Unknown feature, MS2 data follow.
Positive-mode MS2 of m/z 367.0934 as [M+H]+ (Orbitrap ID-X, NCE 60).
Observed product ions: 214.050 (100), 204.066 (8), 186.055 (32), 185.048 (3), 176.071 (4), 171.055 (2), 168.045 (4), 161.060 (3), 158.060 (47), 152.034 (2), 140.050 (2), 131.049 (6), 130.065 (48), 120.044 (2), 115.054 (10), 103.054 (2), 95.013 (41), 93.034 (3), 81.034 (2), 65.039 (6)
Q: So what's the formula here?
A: C19H14N2O6
Q: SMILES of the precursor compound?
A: C(=O)(Nc1ccc(O)c(C(=O)O)c1)c1cccc(NC(=O)c2ccco2)c1
